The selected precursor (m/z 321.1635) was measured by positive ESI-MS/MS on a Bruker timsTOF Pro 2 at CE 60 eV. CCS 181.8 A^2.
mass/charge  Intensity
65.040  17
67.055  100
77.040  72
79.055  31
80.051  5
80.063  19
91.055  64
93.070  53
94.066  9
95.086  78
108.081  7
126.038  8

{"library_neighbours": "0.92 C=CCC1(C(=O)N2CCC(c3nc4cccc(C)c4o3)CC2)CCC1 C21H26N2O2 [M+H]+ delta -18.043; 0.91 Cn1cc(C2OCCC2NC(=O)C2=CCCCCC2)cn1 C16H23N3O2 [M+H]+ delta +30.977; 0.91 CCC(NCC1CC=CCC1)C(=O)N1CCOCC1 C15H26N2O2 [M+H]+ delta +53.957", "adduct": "[M+H]+", "candidate_formulas": "C17H24N2O2S (+1.2 ppm), C22H21FO (-4.4 ppm), C12H24F4N2OS (+5.2 ppm), C18H25O3P (+6.5 ppm), C8H23F2N6O3P (+7.8 ppm); 34 CHNOPSFCl formulas within 10 ppm", "formula": "C17H24N2O2S", "precursor_ion": "C17H25N2O2S+", "fragments": "95.086 C7H11+; 77.040 C6H5+; 67.055 C5H7+", "smiles": "O=C(CSCc1noc2c1CCCC2)NC(C1CC1)C1CC1"}
